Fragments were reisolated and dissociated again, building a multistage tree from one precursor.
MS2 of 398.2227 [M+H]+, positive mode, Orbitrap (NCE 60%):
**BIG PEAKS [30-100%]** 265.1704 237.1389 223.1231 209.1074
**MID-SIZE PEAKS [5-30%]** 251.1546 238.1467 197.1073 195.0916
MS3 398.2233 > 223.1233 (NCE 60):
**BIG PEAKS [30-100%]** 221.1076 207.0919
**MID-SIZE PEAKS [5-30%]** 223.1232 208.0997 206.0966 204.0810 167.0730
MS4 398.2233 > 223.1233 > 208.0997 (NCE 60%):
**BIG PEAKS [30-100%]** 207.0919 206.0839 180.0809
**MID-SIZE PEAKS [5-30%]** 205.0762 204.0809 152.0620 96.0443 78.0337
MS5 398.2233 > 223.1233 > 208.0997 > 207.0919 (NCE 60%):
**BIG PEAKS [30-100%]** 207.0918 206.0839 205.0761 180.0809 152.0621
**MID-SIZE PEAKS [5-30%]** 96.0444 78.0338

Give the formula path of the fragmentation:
C26H28N3O+ -(C11H13NO)-> C15H15N2+ -(CH3)-> C14H12N2+ -(H)-> C14H11N2+
formula: C26H27N3O
smiles: CC1(C)CCN(CCOc2ccc3[nH]ccc3c2)c2ccc(-c3cccnc3)cc21
name: STAT5-IN-2
